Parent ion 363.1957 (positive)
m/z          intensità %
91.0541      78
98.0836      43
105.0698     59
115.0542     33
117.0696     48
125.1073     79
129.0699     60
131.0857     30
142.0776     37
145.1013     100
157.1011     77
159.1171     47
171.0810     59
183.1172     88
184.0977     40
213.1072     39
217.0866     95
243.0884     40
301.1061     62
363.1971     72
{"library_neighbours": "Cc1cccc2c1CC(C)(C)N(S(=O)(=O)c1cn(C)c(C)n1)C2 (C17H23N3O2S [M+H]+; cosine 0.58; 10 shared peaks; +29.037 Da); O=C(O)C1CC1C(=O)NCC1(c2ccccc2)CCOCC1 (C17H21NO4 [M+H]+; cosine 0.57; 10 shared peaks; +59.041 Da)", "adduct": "[M+H-2H2O]+", "neutral_mass": "398.2093", "candidate_formulas": "C20H26F4N4 (+0.5 ppm), C24H30O5 (+0.6 ppm), C16H34N2O7S (+2.2 ppm), C19H30F4O4 (+3.8 ppm); 36 CHNOPSFCl formulas within 5 ppm", "formula": "C24H30O5", "fragments": "217.0866 C13H13O3+; 183.1172 C14H15+; 145.1013 C11H13+", "diagnostic_ions": "91.0541 = benzyl/tropylium", "class": "Lipids and lipid-like molecules > Fatty Acyls > Fatty alcohols", "smiles": "CC#CCC(C)C(O)C=CC1C(O)CC2Oc3c(CCCC(=O)O)cccc3C21", "name": "beraprost", "instrument": "Orbitrap ID-X", "collision_energy": "stepped or merged NCE 20/30/60"}
